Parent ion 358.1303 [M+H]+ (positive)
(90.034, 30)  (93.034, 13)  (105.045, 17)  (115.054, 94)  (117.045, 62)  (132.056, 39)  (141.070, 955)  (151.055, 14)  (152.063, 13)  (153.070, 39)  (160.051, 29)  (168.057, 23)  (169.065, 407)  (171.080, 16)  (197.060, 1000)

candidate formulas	C20H15N5O2 (+1.3 ppm), C16H20FNO7 (+1.8 ppm), C12H25ClN3O5P (+2.8 ppm), C15H16ClN9 (+3.7 ppm), C15H21FN3O4P (-6.6 ppm); 73 CHNOPSFCl formulas within 10 ppm
formula	C20H15N5O2
name	3-phenoxy-N-[3-(1H-1,2,3,4-tetrazol-5-yl)phenyl]benzamide
smiles	c1ccc(-c2nnn[nH]2)cc1NC(=O)c1cccc(Oc2ccccc2)c1
instrument	Bruker timsTOF Pro 2
collision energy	40 eV
ccs	195.1
